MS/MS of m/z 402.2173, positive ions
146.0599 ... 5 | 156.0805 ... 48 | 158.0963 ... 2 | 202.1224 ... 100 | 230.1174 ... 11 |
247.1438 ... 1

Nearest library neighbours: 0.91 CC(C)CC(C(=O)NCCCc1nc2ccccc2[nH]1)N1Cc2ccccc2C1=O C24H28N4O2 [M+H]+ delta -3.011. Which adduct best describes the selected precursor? [M+H]+. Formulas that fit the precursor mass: C25H27N3O2 (-0.8 ppm), C15H33F2N5OS2 (+1.4 ppm), C14H30ClF2N7O2 (-4.3 ppm); 37 CHNOPSFCl formulas within 5 ppm. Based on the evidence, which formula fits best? C25H27N3O2. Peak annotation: 230.1174 C14H16NO2+, 202.1224 C13H16NO+, 156.0805 C11H10N+. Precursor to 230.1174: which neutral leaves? C11H12N2. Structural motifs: amide; lactam; benzene ring; indole. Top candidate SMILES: CC(C)CC(C(=O)N1CCc2[nH]c3ccccc3c2C1)N1Cc2ccccc2C1=O. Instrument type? Orbitrap ID-X. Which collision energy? 30% (normalized).
